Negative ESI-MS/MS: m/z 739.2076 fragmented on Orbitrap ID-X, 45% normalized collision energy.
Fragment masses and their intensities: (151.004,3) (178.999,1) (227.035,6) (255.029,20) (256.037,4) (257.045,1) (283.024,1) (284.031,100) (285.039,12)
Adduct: [M-H]-
Formula: C33H40O19
Smiles: O1C(C)C(O)C(O)C(O)C1OC1C(Oc2c(-c3ccc(O)cc3)oc3cc(O)cc(O)c3c2=O)OC(COC2OC(C)C(O)C(O)C2O)C(O)C1O
Name: Clitorin
